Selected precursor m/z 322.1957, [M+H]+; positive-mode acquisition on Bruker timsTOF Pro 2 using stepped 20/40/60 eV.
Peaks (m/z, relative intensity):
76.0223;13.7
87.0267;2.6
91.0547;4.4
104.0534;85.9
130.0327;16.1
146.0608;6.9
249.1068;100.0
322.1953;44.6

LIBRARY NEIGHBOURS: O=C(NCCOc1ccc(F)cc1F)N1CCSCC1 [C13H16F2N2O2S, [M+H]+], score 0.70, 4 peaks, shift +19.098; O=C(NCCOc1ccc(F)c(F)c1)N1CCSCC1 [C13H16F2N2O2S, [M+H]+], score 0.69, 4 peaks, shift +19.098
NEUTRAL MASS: 321.1875
FORMULA: C17H27N3OS
NEUTRAL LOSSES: C4H11N (diethylamine) to 249.1068
DIAGNOSTIC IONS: 91.0547 = benzyl/tropylium
SMILES: CCN(CC)Cc1ccc(CNC(=O)N2CCSCC2)cc1
